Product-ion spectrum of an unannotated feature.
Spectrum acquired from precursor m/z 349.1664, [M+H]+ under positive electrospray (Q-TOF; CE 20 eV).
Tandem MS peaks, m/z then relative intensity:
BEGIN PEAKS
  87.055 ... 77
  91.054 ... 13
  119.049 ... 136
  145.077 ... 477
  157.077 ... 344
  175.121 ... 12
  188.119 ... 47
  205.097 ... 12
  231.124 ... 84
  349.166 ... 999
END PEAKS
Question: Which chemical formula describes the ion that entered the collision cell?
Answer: C20H21N4O2+
Question: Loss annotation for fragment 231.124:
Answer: C8H6O
Question: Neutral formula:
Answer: C20H20N4O2
Question: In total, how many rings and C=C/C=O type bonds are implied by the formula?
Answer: 13
Question: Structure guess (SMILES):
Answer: c1nn(-c2ccccc2)cc1CN(C)C(=O)NC1COc2ccccc21
